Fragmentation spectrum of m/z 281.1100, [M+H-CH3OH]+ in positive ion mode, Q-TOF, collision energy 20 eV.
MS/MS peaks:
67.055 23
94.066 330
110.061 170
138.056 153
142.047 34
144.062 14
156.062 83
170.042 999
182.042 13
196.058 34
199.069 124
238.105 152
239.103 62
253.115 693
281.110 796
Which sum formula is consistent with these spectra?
C15H18F2N2O3
Which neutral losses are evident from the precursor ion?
CO (carbon monoxide) to 253.115; CHNO (isocyanic acid) to 238.105
Any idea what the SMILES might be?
COC(=O)N1CCCC(C(=O)N(C)c2cc(F)ccc2F)C1
